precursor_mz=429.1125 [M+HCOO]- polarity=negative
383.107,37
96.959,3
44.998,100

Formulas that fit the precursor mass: C20H20N2O4S (-0.2 ppm), C12H16N8O7 (+0.3 ppm), C17H18F2N2O6 (+2.6 ppm), C17H21FN2O5S (-3.2 ppm), C10H22Cl2N10S (+4.2 ppm); 82 CHNOPSFCl formulas within 5 ppm
What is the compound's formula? C20H20N2O4S
Fragment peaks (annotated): 383.107 C20H19N2O4S-
Unsaturation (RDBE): 12
Molecular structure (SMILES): C(NC(=O)c1ccc(N(C)S(=O)(=O)c2ccc(C)cc2)cc1)c1ccco1
MS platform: Orbitrap ID-X
Which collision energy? NCE 15
